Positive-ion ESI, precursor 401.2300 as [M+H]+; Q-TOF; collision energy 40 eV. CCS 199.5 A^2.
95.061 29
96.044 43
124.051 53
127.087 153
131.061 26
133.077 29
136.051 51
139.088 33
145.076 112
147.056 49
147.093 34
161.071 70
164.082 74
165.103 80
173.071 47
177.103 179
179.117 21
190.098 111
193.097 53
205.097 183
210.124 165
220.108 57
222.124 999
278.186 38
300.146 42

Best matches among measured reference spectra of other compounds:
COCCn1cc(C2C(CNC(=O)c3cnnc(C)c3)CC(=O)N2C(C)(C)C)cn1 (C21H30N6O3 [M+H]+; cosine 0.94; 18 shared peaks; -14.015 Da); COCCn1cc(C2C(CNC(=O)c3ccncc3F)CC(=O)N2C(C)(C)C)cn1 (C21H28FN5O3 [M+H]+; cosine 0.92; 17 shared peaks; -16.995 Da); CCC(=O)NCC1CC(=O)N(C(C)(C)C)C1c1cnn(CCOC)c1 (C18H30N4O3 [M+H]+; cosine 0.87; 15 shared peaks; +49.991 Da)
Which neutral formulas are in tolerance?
C20H28N6O3 (+1.1 ppm), C19H32F4O4 (-2.4 ppm), C15H28F4N6O2 (+4.3 ppm), C28H29FO (+6.2 ppm), C15H34ClFN6OS (+10.0 ppm); 75 CHNOPSFCl formulas within 10 ppm
What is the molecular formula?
C20H28N6O3
Output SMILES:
COCCn1cc(C2C(CNC(=O)c3ccnnc3)CC(=O)N2C(C)(C)C)cn1
